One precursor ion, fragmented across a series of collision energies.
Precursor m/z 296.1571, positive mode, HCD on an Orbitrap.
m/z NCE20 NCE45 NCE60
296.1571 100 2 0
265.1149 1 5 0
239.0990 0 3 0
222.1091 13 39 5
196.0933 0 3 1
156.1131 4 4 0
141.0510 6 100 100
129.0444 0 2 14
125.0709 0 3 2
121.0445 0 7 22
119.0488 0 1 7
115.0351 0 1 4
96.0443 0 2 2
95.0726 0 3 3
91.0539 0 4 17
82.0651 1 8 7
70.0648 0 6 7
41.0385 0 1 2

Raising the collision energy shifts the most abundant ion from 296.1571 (C15H20F2N3O+) to 141.0510 (C8H7F2+).
1. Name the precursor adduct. [M+H]+
2. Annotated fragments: 222.1091 C13H14F2N+, 141.0510 C8H7F2+, 121.0445 C8H6F+, 91.0539 C7H7+
3. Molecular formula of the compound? C15H19F2N3O
4. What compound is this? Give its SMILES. CN1C(=O)NC2CN(CCc3ccc(F)c(F)c3)CCC21
